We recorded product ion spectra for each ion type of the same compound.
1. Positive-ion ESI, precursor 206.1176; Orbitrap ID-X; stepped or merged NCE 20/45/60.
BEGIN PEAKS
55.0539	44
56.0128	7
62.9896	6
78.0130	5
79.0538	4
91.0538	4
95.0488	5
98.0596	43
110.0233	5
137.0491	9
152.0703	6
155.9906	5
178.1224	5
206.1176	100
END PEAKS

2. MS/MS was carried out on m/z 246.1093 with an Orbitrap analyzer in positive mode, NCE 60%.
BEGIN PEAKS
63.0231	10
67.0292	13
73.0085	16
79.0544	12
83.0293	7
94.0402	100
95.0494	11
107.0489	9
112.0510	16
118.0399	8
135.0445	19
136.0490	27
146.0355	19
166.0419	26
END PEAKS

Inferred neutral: 223.1209 from 206.1176 as [M+H-H2O]+; 223.1201 from 246.1093 as [M+Na]+
Neutral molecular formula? C12H17NO3. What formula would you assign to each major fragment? from the [M+H-H2O]+ precursor, 152.0703 C8H10NO2+, 98.0596 C5H8NO+, 95.0488 C6H7O+, 56.0128 C2H2NO+, 55.0539 C4H7+. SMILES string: O=C(O)C1CC=CCC1C(=O)N1CCCC1.
